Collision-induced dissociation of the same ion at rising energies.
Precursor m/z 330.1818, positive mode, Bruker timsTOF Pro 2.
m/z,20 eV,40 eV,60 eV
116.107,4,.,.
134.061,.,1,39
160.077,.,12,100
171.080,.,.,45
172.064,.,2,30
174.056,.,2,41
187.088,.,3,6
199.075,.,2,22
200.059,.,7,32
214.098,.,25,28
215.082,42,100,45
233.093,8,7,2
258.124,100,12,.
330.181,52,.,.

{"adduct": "[M+H-NH3]+", "formula": "C18H26N4O3", "smiles": "CC(=O)N1CCOC2CCN(C(=O)c3cnc(C)nc3C(C)C)CC21", "name": "1-{6-[2-methyl-4-(propan-2-yl)pyrimidine-5-carbonyl]-octahydro-2H-pyrido[4,3-b][1,4]oxazin-4-yl}ethan-1-one"}
